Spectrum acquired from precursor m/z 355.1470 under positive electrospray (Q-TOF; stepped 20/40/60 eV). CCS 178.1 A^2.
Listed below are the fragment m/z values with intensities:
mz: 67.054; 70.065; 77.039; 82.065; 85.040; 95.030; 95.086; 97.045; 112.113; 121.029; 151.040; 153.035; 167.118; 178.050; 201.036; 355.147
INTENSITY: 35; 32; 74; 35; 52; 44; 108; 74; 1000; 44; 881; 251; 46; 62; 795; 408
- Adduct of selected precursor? [M+H]+
- Empirical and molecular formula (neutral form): C17H20F2N2O4
- Top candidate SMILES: O=C(NCc1cc2c(cc1OC(F)F)OCO2)NCC1(C2CC2)CC1
